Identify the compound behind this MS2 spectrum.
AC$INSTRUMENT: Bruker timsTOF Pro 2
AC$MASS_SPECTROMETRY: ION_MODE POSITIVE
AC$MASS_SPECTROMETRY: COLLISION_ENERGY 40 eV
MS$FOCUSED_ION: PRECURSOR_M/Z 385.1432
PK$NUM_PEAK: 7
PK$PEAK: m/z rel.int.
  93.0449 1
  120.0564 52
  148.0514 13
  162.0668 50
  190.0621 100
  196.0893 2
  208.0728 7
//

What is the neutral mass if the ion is [M+H]+? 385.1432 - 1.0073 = 384.1359 Da.
Accurate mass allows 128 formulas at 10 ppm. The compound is C20H21ClN4O2 (+1.6 ppm, 12 rings plus double bonds).
Explained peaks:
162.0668 C8H8N3O+, loss of C12H14ClNO
148.0514 C7H6N3O+, loss of C13H16ClNO
120.0564 C6H6N3+, loss of C14H16ClNO2
Explained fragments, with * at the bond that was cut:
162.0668 *c1nc(-c2cnn(C)c2)oc1C
The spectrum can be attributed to 4-(4-chlorophenyl)-1-[5-methyl-2-(1-methyl-1H-pyrazol-4-yl)-1,3-oxazole-4-carbonyl]piperidine, C20H21ClN4O2, Cc1oc(-c2cnn(C)c2)nc1C(=O)N1CCC(c2ccc(Cl)cc2)CC1.
